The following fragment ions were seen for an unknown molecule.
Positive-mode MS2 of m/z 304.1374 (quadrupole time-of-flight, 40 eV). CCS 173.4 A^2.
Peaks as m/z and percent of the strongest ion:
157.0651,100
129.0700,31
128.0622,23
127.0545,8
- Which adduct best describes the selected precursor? [M+H]+
- What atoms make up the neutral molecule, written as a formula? C17H21NO2S
- What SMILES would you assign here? CC1CN(C(=O)c2ccc3c(c2)CCC=C3)CC(C)S1=O
